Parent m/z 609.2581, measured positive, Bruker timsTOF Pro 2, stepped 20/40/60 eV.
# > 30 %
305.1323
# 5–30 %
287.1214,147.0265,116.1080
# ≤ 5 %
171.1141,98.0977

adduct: [2M+H]+
formula: C16H20N2O2S
fragments: 287.1214 C16H19N2OS+, 147.0265 C9H7S+, 116.1080 C6H14NO+
smiles: O=C(NCc1cc2ccccc2s1)NC1CCCC(O)C1
